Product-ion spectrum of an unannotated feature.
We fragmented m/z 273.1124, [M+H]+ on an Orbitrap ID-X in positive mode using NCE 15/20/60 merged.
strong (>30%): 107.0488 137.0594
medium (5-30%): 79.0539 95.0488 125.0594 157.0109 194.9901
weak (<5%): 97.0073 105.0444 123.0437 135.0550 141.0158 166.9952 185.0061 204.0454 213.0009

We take [M+H]+, so the intact neutral weighs 273.1124 - 1.0073 = 272.1051 Da.
The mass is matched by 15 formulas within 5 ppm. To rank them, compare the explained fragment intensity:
C9H16N6O2S -1.5 ppm, 84%
C11H17ClN4O2 +4.1 ppm, 84%
C10H17N4O3P +4.8 ppm, 84%
C16H16O4 +1.0 ppm, 81%
C13H17FO5 -3.2 ppm, 80%
Tied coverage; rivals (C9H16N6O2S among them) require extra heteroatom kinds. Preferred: C16H16O4, +1.0 ppm, RDBE 9.
Annotated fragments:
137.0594 C8H9O2+, loss of C8H8O2
125.0594 C7H9O2+, loss of C9H8O2
107.0488 C7H7O+, loss of C9H10O3; hydroxybenzyl
95.0488 C6H7O+, loss of C10H10O3
79.0539 C6H7+, loss of C10H10O4
Fragment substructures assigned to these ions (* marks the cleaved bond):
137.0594 *Cc1ccc(O)cc1OC
125.0594 *c1ccc(O)cc1OC
95.0488 *c1ccc(O)cc1
79.0539 *c1ccc(*)cc1
Conclusion: Loureirin C, C16H16O4, COc1cc(O)ccc1CCC(=O)c1ccc(O)cc1.
Identify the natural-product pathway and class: Shikimates and Phenylpropanoids; Flavonoids; Chalcones
